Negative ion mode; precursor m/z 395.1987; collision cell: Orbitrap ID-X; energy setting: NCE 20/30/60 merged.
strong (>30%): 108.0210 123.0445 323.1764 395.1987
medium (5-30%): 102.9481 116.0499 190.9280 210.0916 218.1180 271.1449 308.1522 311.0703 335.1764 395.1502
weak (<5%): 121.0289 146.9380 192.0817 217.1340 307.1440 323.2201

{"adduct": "[M-H]-", "candidate_formulas": "C10H27F3N8O5 (+0.8 ppm), C15H30ClFN6O3 (+2.0 ppm), C23H28N2O4 (+2.7 ppm); 37 CHNOPSFCl formulas within 5 ppm", "formula": "C23H28N2O4", "smiles": "COc1ccccc1OC(C)C(=O)Nc1cccc(C(=O)N2CCC(C)CC2)c1"}
